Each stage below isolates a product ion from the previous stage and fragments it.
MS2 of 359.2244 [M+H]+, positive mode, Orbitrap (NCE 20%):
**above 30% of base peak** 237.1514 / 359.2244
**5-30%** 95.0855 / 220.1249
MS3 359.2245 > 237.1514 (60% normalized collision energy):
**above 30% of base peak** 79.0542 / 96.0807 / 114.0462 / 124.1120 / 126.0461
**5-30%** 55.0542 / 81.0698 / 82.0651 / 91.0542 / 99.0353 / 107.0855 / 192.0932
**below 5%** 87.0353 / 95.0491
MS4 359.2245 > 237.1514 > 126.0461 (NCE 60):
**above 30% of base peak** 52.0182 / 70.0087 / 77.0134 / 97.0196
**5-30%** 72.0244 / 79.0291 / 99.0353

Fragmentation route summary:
C20H28FN4O+ -(C8H10O)-> C12H18FN4+ -(C7H13N)-> C5H5FN3+
Give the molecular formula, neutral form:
C20H27FN4O
Translate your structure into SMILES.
O=C(NC12CCCC1N(c1cc(F)ncn1)CCC2)C1CC2CCCC21
